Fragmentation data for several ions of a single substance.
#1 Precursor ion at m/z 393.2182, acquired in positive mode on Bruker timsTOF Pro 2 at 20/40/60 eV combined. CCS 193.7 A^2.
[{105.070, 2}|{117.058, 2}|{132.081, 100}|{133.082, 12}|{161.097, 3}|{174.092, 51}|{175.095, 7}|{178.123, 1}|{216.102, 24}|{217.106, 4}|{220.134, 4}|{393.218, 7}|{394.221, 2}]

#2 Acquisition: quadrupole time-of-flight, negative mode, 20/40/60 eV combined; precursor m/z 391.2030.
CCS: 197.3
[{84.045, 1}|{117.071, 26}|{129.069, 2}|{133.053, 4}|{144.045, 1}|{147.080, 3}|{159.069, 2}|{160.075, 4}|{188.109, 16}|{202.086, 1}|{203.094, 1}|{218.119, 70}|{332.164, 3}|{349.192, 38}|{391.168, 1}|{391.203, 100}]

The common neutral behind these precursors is 392.2109 from 393.2182 as [M+H]+, 392.2103 from 391.2030 as [M-H]-.
Chemical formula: C24H28N2O3
Major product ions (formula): from the [M-H]- precursor, 349.192 C22H25N2O2-; 218.119 C13H16NO2-; 188.109 C12H14NO-; 160.075 C10H10NO-; 117.071 C9H9-
Structure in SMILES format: C(C)(=O)N1CCc2ccccc2C1CC(=O)NCC1(c2cccc(OC)c2)CC1
